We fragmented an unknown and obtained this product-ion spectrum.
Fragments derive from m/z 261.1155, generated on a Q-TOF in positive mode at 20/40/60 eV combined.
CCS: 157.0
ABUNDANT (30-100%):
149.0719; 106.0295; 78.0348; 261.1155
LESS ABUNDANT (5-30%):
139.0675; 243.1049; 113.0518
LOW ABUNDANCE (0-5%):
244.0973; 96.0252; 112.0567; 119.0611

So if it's [M+H]+, the molecule itself is 261.1155 - 1.0073 = 260.1082 Da.
19 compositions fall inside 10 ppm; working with C13H13FN4O (+3.4 ppm; RDBE 9).
Main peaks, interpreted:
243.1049 C13H12FN4+, loss of water (H2O)
149.0719 C8H9N2O+, loss of C5H5FN2
139.0675 C7H8FN2+, loss of C6H6N2O
113.0518 C5H6FN2+, loss of C8H8N2O
106.0295 C6H4NO+, loss of C7H10FN3
Structural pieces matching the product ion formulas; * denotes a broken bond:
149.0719 *CCNC(=O)c1cccnc1
139.0675 *CCNc1ncccc1F
113.0518 *Nc1ncccc1F
106.0295 *C(=O)c1cccnc1
Annotation: O=C(NCCNc1ncccc1F)c1cccnc1, C13H13FN4O
